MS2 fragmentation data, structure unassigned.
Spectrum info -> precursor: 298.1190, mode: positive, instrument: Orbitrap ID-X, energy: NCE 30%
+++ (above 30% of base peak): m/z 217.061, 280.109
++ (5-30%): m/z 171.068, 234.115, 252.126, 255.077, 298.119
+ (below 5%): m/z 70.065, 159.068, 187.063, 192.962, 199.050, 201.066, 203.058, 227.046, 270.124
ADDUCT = [M+H]+
FORMULA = C16H15N3O3
SMILES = CN(C)C=CC(=O)c1ccnc(-c2ccc([N+](=O)[O-])cc2)c1
